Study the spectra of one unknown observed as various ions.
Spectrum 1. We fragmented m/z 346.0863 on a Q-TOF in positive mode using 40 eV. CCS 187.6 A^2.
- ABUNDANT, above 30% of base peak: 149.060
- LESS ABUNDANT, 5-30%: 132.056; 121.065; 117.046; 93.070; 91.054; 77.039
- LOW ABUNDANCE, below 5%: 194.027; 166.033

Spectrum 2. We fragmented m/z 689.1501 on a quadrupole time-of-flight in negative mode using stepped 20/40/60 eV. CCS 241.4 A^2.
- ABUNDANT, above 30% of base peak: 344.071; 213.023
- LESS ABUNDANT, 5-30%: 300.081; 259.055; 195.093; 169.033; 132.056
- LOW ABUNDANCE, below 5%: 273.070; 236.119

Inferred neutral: 345.0790 from 346.0863 as [M+H]+; 345.0787 from 689.1501 as [2M-H]-
1. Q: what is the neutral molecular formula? C16H15N3O4S
2. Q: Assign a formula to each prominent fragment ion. from the [M+H]+ precursor, 149.060 C9H9O2+; 121.065 C8H9O+; 93.070 C7H9+; 91.054 C7H7+; 77.039 C6H5+
3. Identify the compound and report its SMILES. Cc1cc(S(=O)(=O)NCc2ccc(C#N)cn2)cc(C(=O)O)c1C
